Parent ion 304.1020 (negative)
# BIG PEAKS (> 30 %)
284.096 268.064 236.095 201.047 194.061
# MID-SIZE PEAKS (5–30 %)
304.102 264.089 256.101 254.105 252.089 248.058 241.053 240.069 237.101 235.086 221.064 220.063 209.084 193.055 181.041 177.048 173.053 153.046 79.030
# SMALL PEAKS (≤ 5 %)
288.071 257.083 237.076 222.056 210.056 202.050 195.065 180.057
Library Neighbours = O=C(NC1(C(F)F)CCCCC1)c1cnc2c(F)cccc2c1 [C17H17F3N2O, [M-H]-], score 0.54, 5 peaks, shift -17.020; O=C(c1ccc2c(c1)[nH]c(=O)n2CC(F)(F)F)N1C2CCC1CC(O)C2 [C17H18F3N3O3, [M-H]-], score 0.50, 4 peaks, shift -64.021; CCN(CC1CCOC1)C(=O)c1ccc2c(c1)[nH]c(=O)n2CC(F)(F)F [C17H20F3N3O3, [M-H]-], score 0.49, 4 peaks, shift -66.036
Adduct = [M-H]-
Formula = C14H13F2N5O
Precursor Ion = C14H12F2N5O-
Fragments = 284.096 C14H11FN5O-; 268.064 C13H7FN5O-; 236.095 C13H10N5-
Name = N-[3-(difluoromethoxy)-4-methylphenyl]-1-methyl-1H-pyrazolo[3,4-d]pyrimidin-4-amine
Smiles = Cc1ccc(Nc2ncnc3c2cnn3C)cc1OC(F)F
Instrument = Bruker timsTOF Pro 2
Collision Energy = 40 eV
Ccs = 168.5
